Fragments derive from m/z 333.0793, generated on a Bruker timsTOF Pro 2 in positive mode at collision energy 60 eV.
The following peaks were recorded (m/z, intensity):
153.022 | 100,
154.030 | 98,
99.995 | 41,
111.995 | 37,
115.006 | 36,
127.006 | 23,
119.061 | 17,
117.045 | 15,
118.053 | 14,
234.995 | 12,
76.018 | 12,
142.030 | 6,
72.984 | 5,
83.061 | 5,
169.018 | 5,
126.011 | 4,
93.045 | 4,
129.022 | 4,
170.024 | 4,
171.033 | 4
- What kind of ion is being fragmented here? [M+H]+
- Which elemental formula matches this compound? C12H17ClN4O3S
- Detected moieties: alcohol; aniline nitrogen; nitrile; sulfonamide; pyridine; aryl chloride
- Structural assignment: CC(CC#N)NS(=O)(=O)c1cnc(NCCCO)c(Cl)c1
